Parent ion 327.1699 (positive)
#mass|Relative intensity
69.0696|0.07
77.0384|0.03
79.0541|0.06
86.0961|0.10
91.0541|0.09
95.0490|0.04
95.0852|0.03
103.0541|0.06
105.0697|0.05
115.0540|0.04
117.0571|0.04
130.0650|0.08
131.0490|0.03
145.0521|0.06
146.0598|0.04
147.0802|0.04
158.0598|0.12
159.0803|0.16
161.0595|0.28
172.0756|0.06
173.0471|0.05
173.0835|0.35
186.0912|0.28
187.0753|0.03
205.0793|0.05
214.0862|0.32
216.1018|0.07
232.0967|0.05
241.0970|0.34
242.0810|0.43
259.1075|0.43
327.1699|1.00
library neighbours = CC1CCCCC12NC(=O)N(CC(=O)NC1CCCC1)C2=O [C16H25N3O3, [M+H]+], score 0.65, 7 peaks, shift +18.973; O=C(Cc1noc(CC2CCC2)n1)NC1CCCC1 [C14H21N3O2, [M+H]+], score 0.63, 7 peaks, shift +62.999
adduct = [M+H]+
candidate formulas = C17H24F2N2S (-0.6 ppm), C19H22N2O3 (-1.3 ppm), C12H27FN4OS2 (+4.9 ppm); 20 CHNOPSFCl formulas within 5 ppm
formula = C19H22N2O3
precursor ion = C19H23N2O3+
fragments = 259.1075 C14H15N2O3+, 242.0810 C14H12NO3+, 241.0970 C14H13N2O2+, 214.0862 C13H12NO2+, 173.0835 C11H11NO+
smiles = CC1Cc2cc(-c3cc(CC(=O)NC4CCCC4)no3)ccc2O1
name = N-cyclopentyl-2-(5-(2-methyl-2,3-dihydrobenzofuran-5-yl)isoxazol-3-yl)acetamide
instrument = Orbitrap ID-X, MSn scans merged into one pseudo-MS2
collision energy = stepped or merged NCE 20/30/40/60
